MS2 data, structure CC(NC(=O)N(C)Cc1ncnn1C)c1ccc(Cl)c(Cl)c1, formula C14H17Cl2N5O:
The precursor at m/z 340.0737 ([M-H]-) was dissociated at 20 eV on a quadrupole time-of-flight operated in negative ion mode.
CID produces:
340.0744(100)  213.9834(84)  144.9612(10)  198.9595(6)  82.0410(3)
